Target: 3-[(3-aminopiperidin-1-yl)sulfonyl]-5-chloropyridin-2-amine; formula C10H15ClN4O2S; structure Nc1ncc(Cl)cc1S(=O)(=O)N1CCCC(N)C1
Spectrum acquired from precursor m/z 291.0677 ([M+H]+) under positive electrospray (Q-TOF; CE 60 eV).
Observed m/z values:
[72.985, 18],[82.066, 8],[84.081, 38],[92.037, 41],[99.995, 100],[111.996, 9],[115.007, 10],[127.006, 67]
